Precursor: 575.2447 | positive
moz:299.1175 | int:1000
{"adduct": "[2M+Na]+", "neutral_mass": "276.1274", "formula": "C15H17FN2O2", "precursor_ion": "C30H34F2N4NaO4+", "instrument": "Bruker timsTOF Pro 2", "collision_energy": "20 eV", "ccs": "242.5"}
